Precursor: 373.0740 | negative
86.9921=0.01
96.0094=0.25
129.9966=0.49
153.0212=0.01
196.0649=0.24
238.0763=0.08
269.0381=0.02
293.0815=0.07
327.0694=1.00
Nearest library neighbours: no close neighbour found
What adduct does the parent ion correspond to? [M+HCOO]-
Calculate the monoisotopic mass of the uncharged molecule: 328.0761
Formula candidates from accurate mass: C13H17ClN4O2S (-0.8 ppm), C12H22Cl2N2O2S (-6.4 ppm), C9H18ClF4N2O2P (+8.4 ppm); 88 CHNOPSFCl formulas within 10 ppm
Chemical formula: C13H17ClN4O2S
Which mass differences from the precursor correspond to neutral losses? CH2O2 (formic acid from the adduct) to 327.0694
Structural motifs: amide; thioether; pyridine; piperazine; aryl chloride
SMILES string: c1cnc(N2CCN(C(=O)CSCC(N)=O)CC2)cc1Cl
MS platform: Bruker timsTOF Pro 2
Collision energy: stepped 20/40/60 eV
CCS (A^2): 186.3
